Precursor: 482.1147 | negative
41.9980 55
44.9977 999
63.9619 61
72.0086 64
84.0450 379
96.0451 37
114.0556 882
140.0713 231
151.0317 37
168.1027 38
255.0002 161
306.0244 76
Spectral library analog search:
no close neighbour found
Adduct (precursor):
[M+HCOO]-
What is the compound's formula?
C20H24ClN3O4S
Signature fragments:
41.9980 = cyanate
Give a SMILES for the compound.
CC1=C(c2cccc(Cl)c2)S(=O)(=O)N=C1N1CCC(NC(=O)C2CCCO2)CC1
What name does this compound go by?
N-{1-[5-(3-CHLOROPHENYL)-4-METHYL-1,1-DIOXIDO-3-ISOTHIAZOLYL]-4-PIPERIDINYL}TETRAHYDRO-2-FURANCARBOXAMIDE
MS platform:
Orbitrap ID-X
Energy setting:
60% (normalized)
